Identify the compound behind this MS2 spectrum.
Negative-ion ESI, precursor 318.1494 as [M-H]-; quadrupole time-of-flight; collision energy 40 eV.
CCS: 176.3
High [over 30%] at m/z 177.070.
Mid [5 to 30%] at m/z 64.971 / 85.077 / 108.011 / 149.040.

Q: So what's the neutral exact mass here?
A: 319.1566
Q: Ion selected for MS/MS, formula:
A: C13H24N3O4S-
Q: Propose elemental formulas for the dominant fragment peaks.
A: 177.070 C6H13N2O2S-; 85.077 C4H9N2-; 64.971 HO2S-
Q: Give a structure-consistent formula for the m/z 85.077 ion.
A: C4H9N2-
Q: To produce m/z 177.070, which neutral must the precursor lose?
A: C7H11NO2
Q: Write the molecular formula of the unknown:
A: C13H25N3O4S
Q: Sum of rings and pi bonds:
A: 3
Q: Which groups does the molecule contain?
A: sulfonamide; urea; piperazine
Q: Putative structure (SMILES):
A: CCS(=O)(=O)N1CCN(C(=O)NC2CCCOCC2)CC1
Q: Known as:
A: 4-(ethanesulfonyl)-N-(oxepan-4-yl)piperazine-1-carboxamide
